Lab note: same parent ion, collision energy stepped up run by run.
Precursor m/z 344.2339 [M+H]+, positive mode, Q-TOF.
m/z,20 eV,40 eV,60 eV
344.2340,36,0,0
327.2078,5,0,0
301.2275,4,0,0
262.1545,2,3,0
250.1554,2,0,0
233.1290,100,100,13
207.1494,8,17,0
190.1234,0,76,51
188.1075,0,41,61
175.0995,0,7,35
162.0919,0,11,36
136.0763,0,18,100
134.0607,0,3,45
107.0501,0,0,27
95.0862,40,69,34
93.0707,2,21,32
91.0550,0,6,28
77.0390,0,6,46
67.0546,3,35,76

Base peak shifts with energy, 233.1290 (C13H17N2O2+) first, then 136.0763 (C8H10NO+) at the top of the ramp.
{"fragments": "233.1290 C13H17N2O2+; 207.1494 C12H19N2O+; 190.1234 C12H16NO+; 188.1075 C12H14NO+; 175.0995 C11H13NO+; 162.0919 C10H12NO+; 136.0763 C8H10NO+; 134.0607 C8H8NO+", "formula": "C20H29N3O2", "smiles": "COc1cccc(N2CCC(CNC(=O)NC(C3CC3)C3CC3)C2)c1"}
